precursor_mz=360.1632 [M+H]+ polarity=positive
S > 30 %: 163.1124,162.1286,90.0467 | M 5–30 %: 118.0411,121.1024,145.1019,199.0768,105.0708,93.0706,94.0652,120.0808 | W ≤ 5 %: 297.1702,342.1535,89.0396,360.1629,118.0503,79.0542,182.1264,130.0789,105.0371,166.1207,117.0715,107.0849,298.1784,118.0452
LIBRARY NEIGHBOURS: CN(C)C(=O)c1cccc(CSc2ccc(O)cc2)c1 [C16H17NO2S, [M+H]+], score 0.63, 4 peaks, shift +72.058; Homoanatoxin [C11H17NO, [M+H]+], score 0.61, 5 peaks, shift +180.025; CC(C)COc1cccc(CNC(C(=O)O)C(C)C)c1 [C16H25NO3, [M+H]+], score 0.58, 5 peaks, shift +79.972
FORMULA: C20H25NO3S
FRAGMENTS: 163.1124 C11H15O+, 162.1286 C11H16N+, 145.1019 C11H13+, 121.1024 C9H13+, 118.0411 C8H6O+, 105.0708 C8H9+, 93.0706 C7H9+, 90.0467 C7H6+
SMILES: Cc1cc2c(o1)CC(C)(C)CC2NC(=O)c1cccc(CS(C)=O)c1
INSTRUMENT: Bruker timsTOF Pro 2
COLLISION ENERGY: stepped 20/40/60 eV
CCS: 203.5
